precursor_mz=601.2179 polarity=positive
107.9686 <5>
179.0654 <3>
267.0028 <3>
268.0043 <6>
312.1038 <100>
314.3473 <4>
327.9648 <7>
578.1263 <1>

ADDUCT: [2M+Na]+
NEUTRAL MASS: 289.1136
FORMULA: C16H19NO2S
FRAGMENTS: 312.1038 C16H19NNaO2S+
INSTRUMENT: Bruker timsTOF Pro 2
COLLISION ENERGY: 60 eV
CCS: 254.2
